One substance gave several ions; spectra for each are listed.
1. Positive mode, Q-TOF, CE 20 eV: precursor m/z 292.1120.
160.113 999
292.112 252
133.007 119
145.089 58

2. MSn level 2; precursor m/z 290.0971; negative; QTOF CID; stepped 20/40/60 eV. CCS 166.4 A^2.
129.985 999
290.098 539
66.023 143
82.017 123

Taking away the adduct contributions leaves 291.1047 from 292.1120 as [M+H]+, 291.1044 from 290.0971 as [M-H]-.
Formula	C14H17N3O2S
Fragments	from the [M+H]+ precursor, 160.113 C11H14N+; 145.089 C10H11N+; 133.007 C3H5N2O2S+
Smiles	Cc1cc(C)c2c(c1)N(S(=O)(=O)c1cn[nH]c1)CCC2
Name	5,7-dimethyl-1-(1H-pyrazole-4-sulfonyl)-1,2,3,4-tetrahydroquinoline
